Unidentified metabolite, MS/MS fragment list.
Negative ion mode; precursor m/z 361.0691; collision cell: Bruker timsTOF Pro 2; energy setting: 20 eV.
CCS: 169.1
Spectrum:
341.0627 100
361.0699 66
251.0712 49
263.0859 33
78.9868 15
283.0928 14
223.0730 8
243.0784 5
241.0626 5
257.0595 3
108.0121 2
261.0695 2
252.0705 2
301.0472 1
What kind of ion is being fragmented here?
[M-H]-
Precursor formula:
C11H16F3N2O6S-
What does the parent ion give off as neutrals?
FH (hydrogen fluoride) to 341.0627
What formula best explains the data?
C11H17F3N2O6S
Canonical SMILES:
CS(=O)(=O)N(CC(=O)O)CC1CN(C(=O)CC(F)(F)F)CCO1
